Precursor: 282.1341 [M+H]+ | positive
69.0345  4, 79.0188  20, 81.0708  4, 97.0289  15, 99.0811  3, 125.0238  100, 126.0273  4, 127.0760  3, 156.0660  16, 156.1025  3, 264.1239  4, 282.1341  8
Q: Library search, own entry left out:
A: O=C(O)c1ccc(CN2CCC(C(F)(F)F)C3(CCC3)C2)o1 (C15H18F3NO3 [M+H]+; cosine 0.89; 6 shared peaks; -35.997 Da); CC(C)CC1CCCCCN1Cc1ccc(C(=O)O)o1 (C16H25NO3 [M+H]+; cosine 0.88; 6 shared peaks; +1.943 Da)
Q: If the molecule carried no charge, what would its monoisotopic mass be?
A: 281.1263
Q: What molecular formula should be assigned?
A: C14H19NO5
Q: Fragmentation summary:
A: 264.1239 C14H18NO4+, 156.0660 C7H10NO3+, 125.0238 C6H5O3+, 97.0289 C5H5O2+, 81.0708 C6H9+, 79.0188 C5H3O+, 69.0345 C4H5O+
Q: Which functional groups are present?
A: carboxylic acid, amide, furan
Q: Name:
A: rac-5-({1-[(2R,3S)-2-ethyloxolan-3-yl]-N-methylformamido}methyl)furan-2-carboxylic acid
Q: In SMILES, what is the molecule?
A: CCC1OCCC1C(=O)N(C)Cc1ccc(C(=O)O)o1
Q: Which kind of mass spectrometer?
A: Bruker timsTOF Pro 2
Q: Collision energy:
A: 20/40/60 eV combined
Q: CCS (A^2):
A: 160.3
